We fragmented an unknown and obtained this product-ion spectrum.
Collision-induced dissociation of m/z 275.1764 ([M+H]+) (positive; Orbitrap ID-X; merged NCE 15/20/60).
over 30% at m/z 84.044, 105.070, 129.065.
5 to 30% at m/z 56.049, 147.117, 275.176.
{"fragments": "129.065 C5H9N2O2+, 105.070 C8H9+, 84.044 C4H6NO+", "formula": "C16H22N2O2", "groups": "amide; lactam; benzene ring", "smiles": "Cc1ccccc1CC(C)(C)NC(=O)C1CCC(=O)N1"}
